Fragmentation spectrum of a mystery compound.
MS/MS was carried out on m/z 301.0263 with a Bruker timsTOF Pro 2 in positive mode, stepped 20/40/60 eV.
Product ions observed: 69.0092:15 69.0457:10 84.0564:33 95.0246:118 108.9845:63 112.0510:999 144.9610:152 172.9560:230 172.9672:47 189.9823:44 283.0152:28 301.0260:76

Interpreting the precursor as [M+H]+ gives M = 301.0263 - 1.0073, i.e. 300.0190 Da.
Mass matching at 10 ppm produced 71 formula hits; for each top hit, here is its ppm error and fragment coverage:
C7H11ClFN4O4P -0.1 ppm, 95%
C11H10Cl2N4O2 +3.1 ppm, 97%
C10H10ClN4O3P +3.7 ppm, 97%
Result: C11H10Cl2N4O2 (+3.1 ppm, RDBE 8). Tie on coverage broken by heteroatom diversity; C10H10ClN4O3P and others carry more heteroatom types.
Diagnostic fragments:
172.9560 C7H3Cl2O+, loss of C4H8N4O
144.9610 C6H3Cl2+, loss of C5H8N4O2
112.0510 C4H6N3O+, loss of C7H5Cl2NO
108.9845 C6H2Cl+, loss of C5H9ClN4O2
95.0246 C4H3N2O+, loss of C7H8Cl2N2O
Candidate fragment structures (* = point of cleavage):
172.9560 *C(=O)c1cc(Cl)ccc1Cl
144.9610 *c1cc(Cl)ccc1Cl
112.0510 *CCc1nnc(N)o1
95.0246 *CCc1nnc(*)o1
The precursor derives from N-[2-(5-amino-1,3,4-oxadiazol-2-yl)ethyl]-2,5-dichlorobenzamide (C11H10Cl2N4O2), SMILES Nc1nnc(CCNC(=O)c2cc(Cl)ccc2Cl)o1.
